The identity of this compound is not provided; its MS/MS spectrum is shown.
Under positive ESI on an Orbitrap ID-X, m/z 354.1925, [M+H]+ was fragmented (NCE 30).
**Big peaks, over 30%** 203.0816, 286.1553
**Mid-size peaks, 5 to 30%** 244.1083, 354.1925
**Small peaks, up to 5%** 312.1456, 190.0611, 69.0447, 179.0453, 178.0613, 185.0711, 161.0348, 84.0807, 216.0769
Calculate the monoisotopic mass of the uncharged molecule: 353.1852
Calculated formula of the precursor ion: C19H24N5O2+
Label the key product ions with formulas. 312.1456 C16H18N5O2+; 286.1553 C16H20N3O2+; 244.1083 C13H14N3O2+; 203.0816 C11H11N2O2+; 190.0611 C9H8N3O2+; 69.0447 C3H5N2+
Fragment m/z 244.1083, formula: C13H14N3O2+
Characteristic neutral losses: C3H6 (propene) to 312.1456
Elemental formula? C19H23N5O2
RDBE: 11
Which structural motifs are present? amide; pyridine; piperidine; imidazole
Structure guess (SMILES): C1C(n2ccnc2)CCCN1C(=O)c1cc(C)nc2onc(C(C)C)c12
